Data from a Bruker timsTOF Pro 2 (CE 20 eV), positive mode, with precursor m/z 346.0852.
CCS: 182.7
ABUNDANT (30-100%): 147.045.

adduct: [M+H]+
formula: C18H16ClNO4
fragments: 147.045 C9H7O2+
smiles: O=C(O)CC(NC(=O)c1ccc2c(c1)CCO2)c1cccc(Cl)c1
name: 3-(3-chlorophenyl)-3-[(2,3-dihydro-1-benzofuran-5-yl)formamido]propanoic acid
